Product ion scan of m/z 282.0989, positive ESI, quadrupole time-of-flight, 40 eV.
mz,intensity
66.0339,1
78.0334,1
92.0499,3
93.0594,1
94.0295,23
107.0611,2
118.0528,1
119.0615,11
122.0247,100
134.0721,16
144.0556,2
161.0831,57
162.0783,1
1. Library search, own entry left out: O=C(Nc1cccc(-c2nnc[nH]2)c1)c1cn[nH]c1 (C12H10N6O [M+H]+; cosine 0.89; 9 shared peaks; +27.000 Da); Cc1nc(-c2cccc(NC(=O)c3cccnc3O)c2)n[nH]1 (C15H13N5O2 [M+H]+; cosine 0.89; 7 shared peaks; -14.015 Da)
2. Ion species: [M+H]+
3. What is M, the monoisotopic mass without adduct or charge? 281.0913
4. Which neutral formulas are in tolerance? C14H11N5O2 (+1.2 ppm), C14H19NOS2 (+2.9 ppm), C9H12ClN9 (+4.3 ppm), C9H11F4N5O (+5.9 ppm); 24 CHNOPSFCl formulas within 10 ppm
5. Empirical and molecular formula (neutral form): C14H11N5O2
6. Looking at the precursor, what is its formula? C14H12N5O2+
7. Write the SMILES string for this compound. O=C(Nc1cccc(-c2nnc[nH]2)c1)c1ccc(O)nc1
